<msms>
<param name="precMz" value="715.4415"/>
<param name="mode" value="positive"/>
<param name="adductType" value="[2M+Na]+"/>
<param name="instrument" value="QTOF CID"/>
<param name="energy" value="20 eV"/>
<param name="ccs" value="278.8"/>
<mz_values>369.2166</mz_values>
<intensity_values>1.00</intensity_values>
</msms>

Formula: C20H30N2O3
